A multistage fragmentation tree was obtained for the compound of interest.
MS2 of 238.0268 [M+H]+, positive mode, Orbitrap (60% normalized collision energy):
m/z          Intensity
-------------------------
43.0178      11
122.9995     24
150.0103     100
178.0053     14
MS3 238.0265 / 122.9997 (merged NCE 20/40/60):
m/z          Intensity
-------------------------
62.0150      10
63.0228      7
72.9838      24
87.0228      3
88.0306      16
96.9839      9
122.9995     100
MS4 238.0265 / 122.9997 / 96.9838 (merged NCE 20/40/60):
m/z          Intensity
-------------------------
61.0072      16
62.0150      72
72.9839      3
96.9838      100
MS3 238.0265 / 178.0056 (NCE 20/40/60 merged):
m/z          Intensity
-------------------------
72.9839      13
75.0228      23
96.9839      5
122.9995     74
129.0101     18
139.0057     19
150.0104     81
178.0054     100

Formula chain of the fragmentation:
C11H9ClNO3+, minus C2H4O2 gives C9H5ClNO+
Elemental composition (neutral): C11H8ClNO3. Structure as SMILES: Cc1oc(-c2ccc(Cl)cc2)nc1C(=O)O.
